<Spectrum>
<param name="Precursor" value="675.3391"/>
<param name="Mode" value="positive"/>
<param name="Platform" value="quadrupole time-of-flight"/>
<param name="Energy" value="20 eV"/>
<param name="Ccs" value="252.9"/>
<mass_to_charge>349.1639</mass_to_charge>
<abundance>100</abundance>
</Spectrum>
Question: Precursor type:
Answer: [2M+Na]+
Question: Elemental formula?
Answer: C18H22N4O2
Question: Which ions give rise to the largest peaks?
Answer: 349.1639 C18H22N4NaO2+
